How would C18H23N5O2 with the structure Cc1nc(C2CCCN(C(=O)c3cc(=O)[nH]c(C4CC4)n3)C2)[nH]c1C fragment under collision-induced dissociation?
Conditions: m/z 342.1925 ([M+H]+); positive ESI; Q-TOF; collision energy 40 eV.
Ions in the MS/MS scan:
1) [109.0763,13] C6H9N2+
2) [123.0923,9] C7H11N2+
3) [135.0553,9] C7H7N2O+
4) [148.0991,8] C9H12N2+
5) [149.1078,7] C9H13N2+
6) [150.1155,18] C9H14N2+
7) [151.1216,11] C9H15N2+
8) [163.1236,100] C10H15N2+
9) [180.1495,7] C10H18N3+
10) [206.1292,23] C11H16N3O+
11) [275.1511,13]
12) [342.1933,58] C18H24N5O2+
CCS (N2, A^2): 185.9
